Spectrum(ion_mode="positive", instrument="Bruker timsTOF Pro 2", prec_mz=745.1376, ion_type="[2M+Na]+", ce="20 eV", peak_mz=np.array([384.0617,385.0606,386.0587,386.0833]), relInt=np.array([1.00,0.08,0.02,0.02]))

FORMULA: C16H15N3O5S
